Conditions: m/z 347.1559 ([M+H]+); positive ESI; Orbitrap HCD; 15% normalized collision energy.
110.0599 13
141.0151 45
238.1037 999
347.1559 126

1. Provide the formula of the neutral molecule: C19H20F2N2O2
2. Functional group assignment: amide; benzene ring; pyridine; piperidine; aryl fluoride
3. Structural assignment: Cc1cccnc1OCC1CCN(C(=O)c2c(F)cccc2F)CC1
